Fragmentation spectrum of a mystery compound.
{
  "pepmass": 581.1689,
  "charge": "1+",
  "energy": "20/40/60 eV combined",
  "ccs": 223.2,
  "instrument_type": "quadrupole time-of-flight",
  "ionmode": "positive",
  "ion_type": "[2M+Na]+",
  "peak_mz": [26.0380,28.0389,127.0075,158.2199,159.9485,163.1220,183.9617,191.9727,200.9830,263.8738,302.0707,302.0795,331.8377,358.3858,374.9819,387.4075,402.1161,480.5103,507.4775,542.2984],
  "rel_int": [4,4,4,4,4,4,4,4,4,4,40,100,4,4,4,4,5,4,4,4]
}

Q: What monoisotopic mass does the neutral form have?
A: 279.0887
Q: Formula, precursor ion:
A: C24H28Cl2N10NaO2+
Q: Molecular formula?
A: C12H14ClN5O
Q: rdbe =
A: 8
Q: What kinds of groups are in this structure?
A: alcohol, pyridine, pyrrolidine, aryl chloride
Q: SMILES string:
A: n1(CC2(O)CCN(c3ncccc3Cl)C2)ccnn1
